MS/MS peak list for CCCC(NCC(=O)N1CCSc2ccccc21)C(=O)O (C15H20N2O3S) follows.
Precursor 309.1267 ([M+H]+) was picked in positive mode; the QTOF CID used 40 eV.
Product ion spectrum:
# m/z | rel_int
84.0812 | 100
88.0398 | 18
102.0920 | 64
124.0220 | 46
130.0874 | 26
152.0535 | 32
164.0535 | 11
206.1002 | 7
Collision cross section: 172.6
